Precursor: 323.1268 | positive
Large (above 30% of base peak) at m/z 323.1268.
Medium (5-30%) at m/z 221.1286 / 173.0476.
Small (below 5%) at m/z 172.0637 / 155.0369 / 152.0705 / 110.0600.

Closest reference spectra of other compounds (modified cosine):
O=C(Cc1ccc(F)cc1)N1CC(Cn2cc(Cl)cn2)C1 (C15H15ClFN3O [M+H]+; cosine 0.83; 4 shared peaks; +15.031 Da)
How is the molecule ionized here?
[M+H]+
Possible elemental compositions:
C15H19ClN4O2 (-0.4 ppm), C14H27O2PS2 (+1.6 ppm), C20H18O4 (-3.1 ppm), C10H22ClF3N4S (-3.3 ppm); 30 CHNOPSFCl formulas within 5 ppm
MolecularFormula:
C15H19ClN4O2
Give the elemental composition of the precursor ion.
C15H20ClN4O2+
Note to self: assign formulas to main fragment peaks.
221.1286 C12H17N2O2+, 155.0369 C7H8ClN2+, 152.0705 C8H10NO2+, 110.0600 C6H8NO+
Please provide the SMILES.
n1cc(Cl)cn1CC1CN(C(=O)CCc2c(C)noc2C)C1
Instrument:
Orbitrap ID-X
Energy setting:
20% (normalized)
